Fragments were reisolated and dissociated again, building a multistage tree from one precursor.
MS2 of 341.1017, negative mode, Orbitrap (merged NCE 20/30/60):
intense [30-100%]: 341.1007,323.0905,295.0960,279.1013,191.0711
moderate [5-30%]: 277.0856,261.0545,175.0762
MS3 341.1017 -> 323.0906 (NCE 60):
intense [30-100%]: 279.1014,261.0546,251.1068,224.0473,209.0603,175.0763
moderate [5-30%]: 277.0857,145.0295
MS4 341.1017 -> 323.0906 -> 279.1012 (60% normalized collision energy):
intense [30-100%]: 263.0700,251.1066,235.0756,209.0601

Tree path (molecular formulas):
C19H17O6- -(H2O)-> C19H15O5- -(CO2)-> C18H15O3-
1. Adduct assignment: [M-H]-
2. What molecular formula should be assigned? C19H18O6
3. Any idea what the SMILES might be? CC1CC(=O)C2=C(C1)C1OC1C1(O)C2C(=O)c2cccc(O)c2C1O
